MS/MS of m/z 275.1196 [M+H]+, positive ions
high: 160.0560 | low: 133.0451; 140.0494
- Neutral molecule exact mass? 274.1118
- Write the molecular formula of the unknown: C15H15FN2O2
- Give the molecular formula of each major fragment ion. 160.0560 C10H7FN+
- Structure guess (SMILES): O=C(O)C1CCCN1Cc1cc(F)cc2cccnc12
- Which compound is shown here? 1-[(6-fluoroquinolin-8-yl)methyl]pyrrolidine-2-carboxylic acid
- Instrument: Bruker timsTOF Pro 2
- Which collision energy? 40 eV
- CCS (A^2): 155.3
